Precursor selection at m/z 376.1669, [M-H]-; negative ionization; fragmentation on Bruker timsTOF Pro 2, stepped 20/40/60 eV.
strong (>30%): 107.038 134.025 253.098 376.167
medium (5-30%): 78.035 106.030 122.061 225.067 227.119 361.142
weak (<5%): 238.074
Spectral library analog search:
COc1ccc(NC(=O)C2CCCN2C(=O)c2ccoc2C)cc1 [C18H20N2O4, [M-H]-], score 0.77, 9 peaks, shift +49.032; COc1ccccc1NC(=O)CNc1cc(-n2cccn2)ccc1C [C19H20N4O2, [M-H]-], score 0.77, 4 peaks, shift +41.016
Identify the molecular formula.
C22H23N3O3
Which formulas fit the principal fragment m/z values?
253.098 C15H13N2O2-; 225.067 C13H9N2O2-; 134.025 C7H4NO2-; 122.061 C7H8NO-; 107.038 C6H5NO-
DBE:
13
Translate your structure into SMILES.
COc1ccc(NC(=O)C2CCCN2C(=O)c2cn(C)c3ccccc23)cc1
